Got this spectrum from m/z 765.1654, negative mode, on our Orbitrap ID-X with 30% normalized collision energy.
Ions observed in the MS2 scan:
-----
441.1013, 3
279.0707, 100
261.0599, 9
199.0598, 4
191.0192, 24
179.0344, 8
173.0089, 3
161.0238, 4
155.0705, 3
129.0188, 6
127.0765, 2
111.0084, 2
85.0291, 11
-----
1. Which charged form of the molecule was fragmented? [M-H]-
2. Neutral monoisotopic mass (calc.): 766.1745
3. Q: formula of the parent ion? C37H33O18-
4. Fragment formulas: 199.0598 C9H11O5-; 179.0344 C9H7O4-; 161.0238 C9H5O3-; 129.0188 C5H5O4-; 85.0291 C4H5O2-
5. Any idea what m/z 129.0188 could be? C5H5O4-
6. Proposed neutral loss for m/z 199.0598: C28H22O13
7. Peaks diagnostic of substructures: 179.0344 = caffeate
8. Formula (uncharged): C37H34O18
9. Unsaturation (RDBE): 21
10. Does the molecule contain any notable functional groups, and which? carboxylic acid, ester, phenol, benzene ring
11. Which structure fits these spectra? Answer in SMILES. CC(C)C(=O)OC(C(=O)O)C(OC(=O)C=Cc1ccc(O)c(O)c1)C(OC(=O)C=Cc1ccc(O)c(O)c1)C(OC(=O)C=Cc1ccc(O)c(O)c1)C(=O)O
12. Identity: 2,3,4-tris[[(E)-3-(3,4-dihydroxyphenyl)prop-2-enoyl]oxy]-5-(2-methylpropanoyloxy)hexanedioic acid
